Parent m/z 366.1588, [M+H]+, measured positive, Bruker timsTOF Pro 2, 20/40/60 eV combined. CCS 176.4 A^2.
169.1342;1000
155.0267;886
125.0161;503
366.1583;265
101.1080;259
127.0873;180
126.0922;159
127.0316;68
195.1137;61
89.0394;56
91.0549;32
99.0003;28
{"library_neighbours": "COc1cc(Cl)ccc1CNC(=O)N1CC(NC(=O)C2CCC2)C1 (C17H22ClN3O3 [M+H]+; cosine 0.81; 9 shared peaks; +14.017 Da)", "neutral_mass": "365.1506", "candidate_formulas": "C18H24ClN3O3 (+2.5 ppm), C16H26ClF2N3S (+3.1 ppm), C13H22ClF2N7O (-7.4 ppm), C14H20FN9S (-8.5 ppm); 72 CHNOPSFCl formulas within 10 ppm", "formula": "C18H24ClN3O3", "fragments": "195.1137 C10H15N2O2+; 169.1342 C9H17N2O+; 155.0267 C8H8ClO+; 127.0873 C6H11N2O+; 127.0316 C7H8Cl+; 126.0922 C7H12NO+; 125.0161 C7H6Cl+; 101.1080 C5H13N2+", "smiles": "COc1ccc(Cl)cc1CNC(=O)N1CCCN(C(=O)C2CC2)CC1"}
